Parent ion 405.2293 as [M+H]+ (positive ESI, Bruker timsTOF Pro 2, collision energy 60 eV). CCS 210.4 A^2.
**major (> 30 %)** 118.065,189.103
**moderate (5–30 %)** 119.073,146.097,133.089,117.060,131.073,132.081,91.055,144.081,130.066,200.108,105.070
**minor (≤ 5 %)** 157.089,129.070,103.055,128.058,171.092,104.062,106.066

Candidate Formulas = C13H31ClF2N8O2 (-1.6 ppm), C24H28N4O2 (+2.0 ppm), C12H34FN8O2PS (-6.6 ppm), C16H27F3N8O (-9.8 ppm); 78 CHNOPSFCl formulas within 10 ppm
Formula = C24H28N4O2
Precursor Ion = C24H29N4O2+
Fragments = 189.103 C11H13N2O+, 146.097 C10H12N+, 133.089 C9H11N+, 119.073 C8H9N+, 118.065 C8H8N+
Smiles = CC(NC(=O)c1cc2cc(C(C)(C)C)ccc2[nH]1)c1cccc(N2CCNC2=O)c1
